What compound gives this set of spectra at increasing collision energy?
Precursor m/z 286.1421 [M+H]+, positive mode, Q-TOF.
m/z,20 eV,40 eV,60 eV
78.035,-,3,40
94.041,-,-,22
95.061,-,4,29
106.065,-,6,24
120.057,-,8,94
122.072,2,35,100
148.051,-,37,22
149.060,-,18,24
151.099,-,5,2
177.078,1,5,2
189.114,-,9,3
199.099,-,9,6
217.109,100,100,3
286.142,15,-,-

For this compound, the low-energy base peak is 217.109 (C11H13N4O+) and the high-energy base peak is 122.072 (C6H8N3+).
1. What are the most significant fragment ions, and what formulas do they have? 217.109 C11H13N4O+; 148.051 C7H6N3O+; 122.072 C6H8N3+; 120.057 C6H6N3+; 95.061 C5H7N2+; 94.041 C4H4N3+
2. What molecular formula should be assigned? C13H15N7O
3. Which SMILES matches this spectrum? O=c1cc(CN2CCCC2c2ncn[nH]2)[nH]c2ccnn12
